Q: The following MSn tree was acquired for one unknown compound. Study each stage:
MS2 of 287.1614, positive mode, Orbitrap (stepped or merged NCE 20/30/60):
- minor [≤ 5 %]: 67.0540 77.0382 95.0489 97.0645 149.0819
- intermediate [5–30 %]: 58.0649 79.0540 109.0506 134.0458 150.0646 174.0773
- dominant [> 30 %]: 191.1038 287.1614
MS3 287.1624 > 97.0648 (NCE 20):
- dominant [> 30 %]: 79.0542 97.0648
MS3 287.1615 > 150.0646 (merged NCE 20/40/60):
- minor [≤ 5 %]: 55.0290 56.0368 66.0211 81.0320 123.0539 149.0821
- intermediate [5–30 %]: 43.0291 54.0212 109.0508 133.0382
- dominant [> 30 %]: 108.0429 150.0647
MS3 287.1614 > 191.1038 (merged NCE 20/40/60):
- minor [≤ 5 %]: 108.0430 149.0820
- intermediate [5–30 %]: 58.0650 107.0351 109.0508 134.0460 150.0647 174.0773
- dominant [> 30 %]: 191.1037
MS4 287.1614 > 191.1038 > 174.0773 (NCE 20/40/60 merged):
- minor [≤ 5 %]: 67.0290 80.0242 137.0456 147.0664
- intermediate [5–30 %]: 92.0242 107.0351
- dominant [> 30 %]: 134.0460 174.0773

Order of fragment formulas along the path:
C14H19N6O+ -(C8H10N6)-> C6H9O+
C14H19N6O+ -(C9H13O)-> C5H6N6+
C14H19N6O+ -(C6H8O)-> C8H11N6+ -(H3N)-> C8H8N5+
Ionization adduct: [M+H]+. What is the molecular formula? C14H18N6O. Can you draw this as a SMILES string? Nc1nc(NC2CC2)c2ncn(C3C=CC(CO)C3)c2n1. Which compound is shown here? abacavir.
